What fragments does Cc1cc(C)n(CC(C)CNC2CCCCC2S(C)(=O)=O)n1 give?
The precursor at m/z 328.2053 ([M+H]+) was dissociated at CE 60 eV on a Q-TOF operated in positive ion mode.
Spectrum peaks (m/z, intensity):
over 30%: 109.0766 [C6H9N2+]; 151.1234 [C9H15N2+] | 5 to 30%: 79.0551 [C6H7+]; 81.0708 [C6H9+]; 82.0660 [C5H8N+]; 95.0611 [C5H7N2+]; 97.0769 [C5H9N2+] | up to 5%: 68.0504 [C4H6N+]; 77.0397 [C6H5+]; 80.0504 [C5H6N+]; 135.0922 [C8H11N2+]
Collision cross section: 173.6
